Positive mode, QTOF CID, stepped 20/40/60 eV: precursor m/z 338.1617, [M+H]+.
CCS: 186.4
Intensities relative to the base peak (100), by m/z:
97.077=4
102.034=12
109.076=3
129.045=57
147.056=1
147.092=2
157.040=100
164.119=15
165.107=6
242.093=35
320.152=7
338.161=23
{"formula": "C18H19N5O2", "groups": "amide, benzene ring, pyrazole", "smiles": "Cc1nn(C)cc1C1OCCC1NC(=O)c1ccc2nccnc2c1"}
